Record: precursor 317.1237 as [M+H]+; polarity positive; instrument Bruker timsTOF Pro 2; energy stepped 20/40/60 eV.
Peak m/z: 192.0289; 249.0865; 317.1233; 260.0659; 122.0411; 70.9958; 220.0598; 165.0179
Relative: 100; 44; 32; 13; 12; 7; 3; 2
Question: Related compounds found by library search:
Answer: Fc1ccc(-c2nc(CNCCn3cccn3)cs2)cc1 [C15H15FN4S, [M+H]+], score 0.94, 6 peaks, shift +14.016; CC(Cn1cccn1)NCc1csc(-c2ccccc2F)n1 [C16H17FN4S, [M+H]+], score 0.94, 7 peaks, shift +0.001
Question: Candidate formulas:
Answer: C16H17FN4S (+2.0 ppm), C12H25FO4S2 (-4.4 ppm), C11H12N10O2 (+6.2 ppm); 52 CHNOPSFCl formulas within 10 ppm
Question: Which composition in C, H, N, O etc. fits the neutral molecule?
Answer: C16H17FN4S
Question: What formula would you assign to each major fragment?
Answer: 249.0865 C13H14FN2S+, 220.0598 C12H11FNS+, 192.0289 C10H7FNS+
Question: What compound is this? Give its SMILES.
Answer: CC(Cn1cccn1)NCc1csc(-c2ccc(F)cc2)n1
